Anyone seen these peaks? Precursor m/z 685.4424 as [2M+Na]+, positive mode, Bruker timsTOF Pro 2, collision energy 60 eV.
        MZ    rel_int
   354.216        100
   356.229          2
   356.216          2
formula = C19H29N3O2
precursor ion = C38H58N6NaO4+
fragments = 354.216 C19H29N3NaO2+
rdbe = 7
